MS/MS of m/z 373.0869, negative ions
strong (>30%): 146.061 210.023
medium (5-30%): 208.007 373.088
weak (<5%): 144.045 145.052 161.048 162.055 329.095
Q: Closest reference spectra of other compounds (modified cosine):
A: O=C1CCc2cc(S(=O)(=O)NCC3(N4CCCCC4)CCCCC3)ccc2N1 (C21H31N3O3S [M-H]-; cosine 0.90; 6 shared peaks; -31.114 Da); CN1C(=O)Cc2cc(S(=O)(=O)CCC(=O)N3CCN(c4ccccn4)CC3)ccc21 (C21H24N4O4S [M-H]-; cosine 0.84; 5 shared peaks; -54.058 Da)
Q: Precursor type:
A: [M-H]-
Q: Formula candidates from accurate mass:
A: C18H18N2O5S (+1.4 ppm), C13H18F4N2O4S (+4.9 ppm), C18H18F4O2S (-5.8 ppm), C18H19ClN4OS (-7.0 ppm), C11H19FN2O11 (-8.3 ppm); 147 CHNOPSFCl formulas within 10 ppm
Q: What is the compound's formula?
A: C18H18N2O5S
Q: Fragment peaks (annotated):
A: 210.023 C9H8NO3S-, 208.007 C9H6NO3S-, 162.055 C9H8NO2-, 146.061 C9H8NO-
Q: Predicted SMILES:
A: CCc1ccc(C(=O)O)cc1NS(=O)(=O)c1ccc2c(c1)CCC(=O)N2
Q: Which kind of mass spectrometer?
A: Bruker timsTOF Pro 2
Q: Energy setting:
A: 40 eV
Q: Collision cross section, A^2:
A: 187.7
